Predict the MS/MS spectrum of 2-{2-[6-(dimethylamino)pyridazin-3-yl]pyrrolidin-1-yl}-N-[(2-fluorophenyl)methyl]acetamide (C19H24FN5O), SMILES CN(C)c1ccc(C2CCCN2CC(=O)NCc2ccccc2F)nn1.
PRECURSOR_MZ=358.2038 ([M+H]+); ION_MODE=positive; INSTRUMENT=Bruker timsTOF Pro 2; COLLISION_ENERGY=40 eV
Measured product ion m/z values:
above 30% of base peak: 205.146, 177.116, 176.119, 174.103, 164.119, 109.045
5-30%: 235.125, 150.103, 138.072, 133.077, 124.088, 82.066
below 5%: 195.094, 84.082
Ion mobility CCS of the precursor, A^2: 189.4
